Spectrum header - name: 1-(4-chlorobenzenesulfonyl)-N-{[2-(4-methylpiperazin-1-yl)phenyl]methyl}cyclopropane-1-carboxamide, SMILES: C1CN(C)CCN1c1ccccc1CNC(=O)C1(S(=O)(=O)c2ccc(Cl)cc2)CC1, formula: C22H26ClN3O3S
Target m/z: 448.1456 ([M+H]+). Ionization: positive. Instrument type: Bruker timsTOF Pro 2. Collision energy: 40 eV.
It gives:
**Dominant (>30%)** 189.1394; 146.0973; 242.9885
**Intermediate (5-30%)** 174.1159; 177.1392; 138.9954; 70.0662; 448.1469
**Minor (<5%)** 118.0659; 131.0732; 151.0317; 132.0805
